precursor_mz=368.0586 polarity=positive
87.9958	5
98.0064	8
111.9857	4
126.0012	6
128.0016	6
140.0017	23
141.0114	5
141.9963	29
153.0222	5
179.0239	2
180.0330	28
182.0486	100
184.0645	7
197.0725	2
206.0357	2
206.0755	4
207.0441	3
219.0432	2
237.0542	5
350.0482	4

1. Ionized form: [M+H]+
2. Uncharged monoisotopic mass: 367.0506
3. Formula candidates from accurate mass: C14H14ClN5O3S (+2.0 ppm), C11H20ClF2NO4S2 (+6.2 ppm), C18H16Cl2FNO2 (-7.9 ppm); 142 CHNOPSFCl formulas within 10 ppm
4. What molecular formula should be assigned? C14H14ClN5O3S
5. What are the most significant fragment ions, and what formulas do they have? 350.0482 C14H13ClN5O2S+, 237.0542 C10H10ClN4O+, 182.0486 C8H9ClN3+, 180.0330 C8H7ClN3+, 141.0114 C5H5N2OS+, 140.0017 C5H3ClN3+, 126.0012 C5H4NOS+, 98.0064 C4H4NS+
6. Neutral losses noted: H2O (water) to 350.0482
7. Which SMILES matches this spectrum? O=C(O)c1csc(CNC(=O)c2nc(N3CCCC3)ncc2Cl)n1
8. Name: 2-({[5-chloro-2-(pyrrolidin-1-yl)pyrimidin-4-yl]formamido}methyl)-1,3-thiazole-4-carboxylic acid
9. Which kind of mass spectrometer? Bruker timsTOF Pro 2
10. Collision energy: 40 eV
11. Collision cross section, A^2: 180.6
